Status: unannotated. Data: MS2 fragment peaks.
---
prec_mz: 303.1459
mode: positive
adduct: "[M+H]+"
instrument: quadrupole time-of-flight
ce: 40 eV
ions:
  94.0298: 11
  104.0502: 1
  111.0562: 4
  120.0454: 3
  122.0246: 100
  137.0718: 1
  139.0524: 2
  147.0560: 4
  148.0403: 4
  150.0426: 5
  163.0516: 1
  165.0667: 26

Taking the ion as [M+H]+, the neutral mass is 303.1459 - 1.0073 = 302.1386 Da.
There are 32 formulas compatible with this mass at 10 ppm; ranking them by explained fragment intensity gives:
C15H18N4O3 +2.4 ppm, 100%
C9H19N8O2P +5.8 ppm, 100%
C10H16F2N8O -9.6 ppm, 99%
Coverage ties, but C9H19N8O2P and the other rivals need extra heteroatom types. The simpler C15H18N4O3 is right (+2.4 ppm; RDBE 9).
Assigned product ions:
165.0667 C8H9N2O2+, loss of C7H10N2O
150.0426 C7H6N2O2+, loss of C8H13N2O
148.0403 C8H6NO2+, loss of C7H13N3O
147.0560 C8H7N2O+, loss of C7H12N2O2
122.0246 C6H4NO2+, loss of C9H15N3O
111.0562 C5H7N2O+, loss of C10H12N2O2
94.0298 C5H4NO+, loss of C10H15N3O2
This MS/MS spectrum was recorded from Cc1noc(C(C)NC(=O)c2ccc(OCC3CC3)nc2)n1, which has the formula C15H18N4O3.
